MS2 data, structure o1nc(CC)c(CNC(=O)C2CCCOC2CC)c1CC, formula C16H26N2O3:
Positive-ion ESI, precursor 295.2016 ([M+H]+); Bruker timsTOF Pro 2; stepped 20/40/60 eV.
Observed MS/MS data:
MODERATE: m/z 82.066 113.097 141.092 158.118 295.202
INTENSE: m/z 110.061 126.092 138.092
